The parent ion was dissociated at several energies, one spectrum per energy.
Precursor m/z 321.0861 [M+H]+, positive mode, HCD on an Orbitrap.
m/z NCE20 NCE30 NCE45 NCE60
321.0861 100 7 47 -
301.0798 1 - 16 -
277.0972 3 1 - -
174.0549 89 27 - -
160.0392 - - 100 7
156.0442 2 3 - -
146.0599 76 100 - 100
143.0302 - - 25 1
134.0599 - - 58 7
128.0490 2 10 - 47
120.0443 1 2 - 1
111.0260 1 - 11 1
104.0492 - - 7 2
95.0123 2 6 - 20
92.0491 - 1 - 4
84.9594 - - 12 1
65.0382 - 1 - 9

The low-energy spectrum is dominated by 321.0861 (C18H13N2O4+), the high-energy spectrum by 146.0599 (C9H8NO+).
Q: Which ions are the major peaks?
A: 174.0549 C10H8NO2+; 146.0599 C9H8NO+; 128.0490 C9H6N+
Q: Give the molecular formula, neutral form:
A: C18H12N2O4
Q: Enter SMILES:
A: O=C(OCc1cc(-c2ccco2)on1)c1ccc2ccccc2n1
